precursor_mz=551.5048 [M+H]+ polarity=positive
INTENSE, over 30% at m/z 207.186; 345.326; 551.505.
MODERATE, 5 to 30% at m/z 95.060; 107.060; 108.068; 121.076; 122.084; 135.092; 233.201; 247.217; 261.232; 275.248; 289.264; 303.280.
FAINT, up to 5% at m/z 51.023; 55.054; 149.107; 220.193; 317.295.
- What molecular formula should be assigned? C36H62N4
- Formula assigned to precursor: C36H63N4+
- What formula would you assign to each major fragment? 345.326 C23H41N2+, 207.186 C13H23N2+, 95.060 C5H7N2+
- Top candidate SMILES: CCCCCCCCN=c1ccn(CCCCCCCCCCn2ccc(=NCCCCCCCC)cc2)cc1
- Library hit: Octenidine
- MS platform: Orbitrap ID-X, MSn scans merged into one pseudo-MS2
- Which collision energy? NCE 20/40/60 merged
